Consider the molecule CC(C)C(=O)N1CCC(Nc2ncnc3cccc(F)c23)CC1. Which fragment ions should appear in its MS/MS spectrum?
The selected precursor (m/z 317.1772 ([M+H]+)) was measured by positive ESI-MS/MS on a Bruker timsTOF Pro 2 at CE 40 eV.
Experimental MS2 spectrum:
       ProductMz    Intensity (%)       Annotation
        164.0625              100         C8H7FN3+
         84.0809               58          C5H10N+
        176.0622                7         C9H7FN3+
        147.0357                6         C8H4FN2+
        154.1234                4         C9H16NO+
        317.1770                4      C17H22FN4O+
        247.1353                3       C13H16FN4+
         82.0652                2           C5H8N+
Collision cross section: 179.9
